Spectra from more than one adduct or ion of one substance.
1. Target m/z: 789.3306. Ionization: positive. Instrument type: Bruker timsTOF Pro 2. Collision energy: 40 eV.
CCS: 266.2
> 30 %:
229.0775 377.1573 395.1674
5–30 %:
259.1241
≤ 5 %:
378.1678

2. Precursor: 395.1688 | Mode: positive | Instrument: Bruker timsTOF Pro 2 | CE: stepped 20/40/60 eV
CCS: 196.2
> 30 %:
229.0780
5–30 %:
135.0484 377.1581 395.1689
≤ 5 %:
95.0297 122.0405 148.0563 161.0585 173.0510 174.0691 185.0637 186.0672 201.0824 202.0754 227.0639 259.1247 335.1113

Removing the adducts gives 394.1617 from 789.3306 as [2M+H]+, 394.1615 from 395.1688 as [M+H]+.
Question: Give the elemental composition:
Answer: C22H20F2N4O
Question: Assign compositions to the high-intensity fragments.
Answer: from the [2M+H]+ precursor, 395.1674 C22H21F2N4O+; 377.1573 C22H19F2N4+; 229.0775 C13H10FN2O+
Question: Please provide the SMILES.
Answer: O=C(Nc1c(F)cccc1NC1CC1)c1nn(-c2ccccc2F)c2c1CCC2
